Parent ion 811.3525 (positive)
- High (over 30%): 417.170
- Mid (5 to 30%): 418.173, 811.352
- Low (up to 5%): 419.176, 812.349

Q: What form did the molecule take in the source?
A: [2M+Na]+
Q: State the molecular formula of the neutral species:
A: C22H23FN4O2
Q: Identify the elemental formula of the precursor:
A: C44H46F2N8NaO4+
Q: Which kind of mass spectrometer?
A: Bruker timsTOF Pro 2
Q: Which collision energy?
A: 20 eV
Q: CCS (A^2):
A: 289.5
